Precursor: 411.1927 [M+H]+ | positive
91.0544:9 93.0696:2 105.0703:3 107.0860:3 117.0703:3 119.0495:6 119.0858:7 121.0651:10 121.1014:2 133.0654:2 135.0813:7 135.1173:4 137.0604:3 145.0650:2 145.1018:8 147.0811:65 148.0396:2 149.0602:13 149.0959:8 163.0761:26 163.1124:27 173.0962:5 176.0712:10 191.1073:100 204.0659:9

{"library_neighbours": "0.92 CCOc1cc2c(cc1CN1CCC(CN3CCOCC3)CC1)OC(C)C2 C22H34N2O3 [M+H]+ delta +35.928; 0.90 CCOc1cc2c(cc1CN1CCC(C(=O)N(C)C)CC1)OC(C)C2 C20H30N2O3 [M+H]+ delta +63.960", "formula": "C23H26N2O5", "groups": "amide, benzene ring", "smiles": "CCOc1cc2c(cc1CNC(=O)CCCn1c(=O)oc3ccccc31)OC(C)C2", "instrument": "Bruker timsTOF Pro 2", "collision_energy": "40 eV", "ccs": "202.5"}
